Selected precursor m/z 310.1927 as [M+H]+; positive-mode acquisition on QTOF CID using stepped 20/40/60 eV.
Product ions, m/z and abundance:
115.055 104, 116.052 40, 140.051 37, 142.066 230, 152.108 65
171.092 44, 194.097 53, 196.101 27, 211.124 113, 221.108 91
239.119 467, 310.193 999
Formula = C19H23N3O
Fragments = 239.119 C15H15N2O+; 211.124 C14H15N2+; 142.066 C10H8N+
Name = 3-methyl-2-[3-(pyrrolidine-1-carbonyl)pyrrolidin-1-yl]quinoline
Smiles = Cc1cc2ccccc2nc1N1CCC(C(=O)N2CCCC2)C1
